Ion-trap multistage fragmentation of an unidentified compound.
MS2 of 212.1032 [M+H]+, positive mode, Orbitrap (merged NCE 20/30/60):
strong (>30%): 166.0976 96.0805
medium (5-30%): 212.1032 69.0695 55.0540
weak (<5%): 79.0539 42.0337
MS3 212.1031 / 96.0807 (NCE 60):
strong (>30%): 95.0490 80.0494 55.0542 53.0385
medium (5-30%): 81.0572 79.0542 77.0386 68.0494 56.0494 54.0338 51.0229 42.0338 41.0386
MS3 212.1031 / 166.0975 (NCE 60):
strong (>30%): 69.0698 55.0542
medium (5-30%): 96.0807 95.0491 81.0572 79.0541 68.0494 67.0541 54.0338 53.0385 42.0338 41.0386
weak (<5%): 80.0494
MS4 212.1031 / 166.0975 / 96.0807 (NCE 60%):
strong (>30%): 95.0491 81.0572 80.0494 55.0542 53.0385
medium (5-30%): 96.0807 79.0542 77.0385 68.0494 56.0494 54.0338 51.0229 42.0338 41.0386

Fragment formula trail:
C9H14N3O3+, minus CH2O2 gives C8H12N3O+
FORMULA	C9H13N3O3
SMILES	O=C(O)Cn1nc2n(c1=O)CCCCC2
